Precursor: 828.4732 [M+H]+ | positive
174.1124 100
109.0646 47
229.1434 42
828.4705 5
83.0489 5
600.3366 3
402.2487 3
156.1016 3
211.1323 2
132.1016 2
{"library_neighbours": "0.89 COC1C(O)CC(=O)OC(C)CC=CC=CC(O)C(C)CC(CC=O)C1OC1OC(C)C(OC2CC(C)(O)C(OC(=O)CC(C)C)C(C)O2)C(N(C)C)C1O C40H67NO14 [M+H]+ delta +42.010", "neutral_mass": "827.4667", "formula": "C42H69NO15", "fragments": "600.3366 C30H50NO11+; 229.1434 C12H21O4+; 174.1124 C8H16NO3+; 109.0646 C7H9O+; 83.0489 C5H7O+", "rdbe": "9", "class": "Organic oxygen compounds > Organooxygen compounds > Carbohydrates and carbohydrate conjugates", "groups": "ester; lactone; aldehyde; alcohol; methoxy; tertiary amine", "smiles": "COC1C(OC(C)=O)CC(=O)OC(C)CC=CC=CC(O)C(C)CC(CC=O)C1OC1OC(C)C(OC2CC(C)(O)C(OC(=O)CC(C)C)C(C)O2)C(N(C)C)C1O", "name": "josamycin", "instrument": "Orbitrap ID-X", "collision_energy": "NCE 20"}
